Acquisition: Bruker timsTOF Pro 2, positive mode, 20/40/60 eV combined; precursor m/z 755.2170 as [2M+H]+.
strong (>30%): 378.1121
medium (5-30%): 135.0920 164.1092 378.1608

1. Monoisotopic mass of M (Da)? 377.1045
2. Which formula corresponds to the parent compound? C17H19N3O5S
3. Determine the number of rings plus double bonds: 10
4. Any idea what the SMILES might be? Cn1nccc1C1=CCN(S(=O)(=O)c2ccc(OCC(=O)O)cc2)CC1
